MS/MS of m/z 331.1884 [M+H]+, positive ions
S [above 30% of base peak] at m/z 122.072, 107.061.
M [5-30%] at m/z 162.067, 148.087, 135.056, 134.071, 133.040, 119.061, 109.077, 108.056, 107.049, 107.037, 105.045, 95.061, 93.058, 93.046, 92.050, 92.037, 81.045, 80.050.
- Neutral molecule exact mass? 330.1804
- Candidate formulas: C16H22N6O2 (+2.1 ppm), C13H26N6O2S (-8.1 ppm), C9H27FN8S2 (+8.2 ppm), C11H20F2N10 (-8.9 ppm), C9H27N6O5P (+9.3 ppm); 37 CHNOPSFCl formulas within 10 ppm
- Provide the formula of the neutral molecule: C16H22N6O2
- Connectivity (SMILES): C1COCC(CC2CC2)N1C(=O)c1nnn(-c2cnn(C)c2)c1C
- Putative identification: 3-(cyclopropylmethyl)-4-[5-methyl-1-(1-methyl-1H-pyrazol-4-yl)-1H-1,2,3-triazole-4-carbonyl]morpholine
- MS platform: Bruker timsTOF Pro 2
- Collision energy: 60 eV
- Collision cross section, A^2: 262.0
